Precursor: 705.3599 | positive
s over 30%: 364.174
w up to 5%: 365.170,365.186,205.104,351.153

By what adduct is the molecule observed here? [2M+Na]+
What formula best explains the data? C18H23N5O2
Which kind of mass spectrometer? Bruker timsTOF Pro 2
Collision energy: 60 eV
CCS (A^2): 250.2
